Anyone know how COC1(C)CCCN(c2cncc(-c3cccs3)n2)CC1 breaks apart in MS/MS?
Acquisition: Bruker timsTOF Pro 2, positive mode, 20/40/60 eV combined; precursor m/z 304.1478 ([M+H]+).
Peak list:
99.0811=4;
109.0112=5;
110.0070=4;
110.0971=3;
123.0144=6;
134.0068=3;
136.0223=6;
163.0332=12;
190.0455=3;
204.0601=5;
272.1226=5;
304.1497=100
